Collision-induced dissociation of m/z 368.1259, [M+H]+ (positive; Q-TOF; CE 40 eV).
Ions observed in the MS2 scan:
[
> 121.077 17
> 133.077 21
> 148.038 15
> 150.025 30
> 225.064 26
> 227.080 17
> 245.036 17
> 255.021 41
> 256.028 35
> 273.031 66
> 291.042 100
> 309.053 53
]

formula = C14H20F3N3O3S
smiles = CC(C)NS(=O)(=O)c1cccnc1N1CCC(O)(C(F)(F)F)CC1
